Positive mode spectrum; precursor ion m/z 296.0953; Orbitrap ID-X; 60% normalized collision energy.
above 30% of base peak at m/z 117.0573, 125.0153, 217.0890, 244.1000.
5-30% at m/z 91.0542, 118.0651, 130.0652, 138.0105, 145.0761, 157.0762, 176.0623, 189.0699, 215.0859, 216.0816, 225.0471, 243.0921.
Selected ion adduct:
[M+H-H2O]+
Neutral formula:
C17H16ClN3O
functional_groups:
alcohol; primary amine; benzene ring; pyrazole; aryl chloride
Inferred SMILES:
NCC(O)(c1ccc(Cl)cc1)c1ccc(-c2cn[nH]c2)cc1
